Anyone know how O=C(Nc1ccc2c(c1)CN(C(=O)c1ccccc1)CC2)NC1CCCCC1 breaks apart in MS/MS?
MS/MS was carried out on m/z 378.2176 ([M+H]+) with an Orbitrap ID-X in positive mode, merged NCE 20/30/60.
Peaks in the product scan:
55.0539:4 83.0851:3 95.0486:9 100.1118:26 105.0330:100 201.0657:2 253.1334:5 279.1128:33 296.1392:37 378.2170:51
